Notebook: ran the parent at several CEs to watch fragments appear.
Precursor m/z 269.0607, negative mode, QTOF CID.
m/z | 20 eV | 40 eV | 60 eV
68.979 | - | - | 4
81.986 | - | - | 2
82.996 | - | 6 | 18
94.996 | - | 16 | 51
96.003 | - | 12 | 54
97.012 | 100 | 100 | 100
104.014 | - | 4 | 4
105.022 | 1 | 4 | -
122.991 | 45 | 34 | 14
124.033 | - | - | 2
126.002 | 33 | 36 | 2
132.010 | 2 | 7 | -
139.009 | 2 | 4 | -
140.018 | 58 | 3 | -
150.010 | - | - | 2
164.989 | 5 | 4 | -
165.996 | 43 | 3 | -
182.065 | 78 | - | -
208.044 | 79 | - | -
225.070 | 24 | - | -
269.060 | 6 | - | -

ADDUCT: [M-H]-
FRAGMENTS: 225.070 C10H13N2O2S-, 208.044 C10H10NO2S-, 182.065 C9H12NOS-, 165.996 C7H4NO2S-, 140.018 C6H6NOS-, 126.002 C5H4NOS-, 122.991 C6H3OS-, 97.012 C5H5S-
FORMULA: C11H14N2O4S
SMILES: CCCN(CC(=O)O)C(=O)c1ccc(C(N)=O)s1
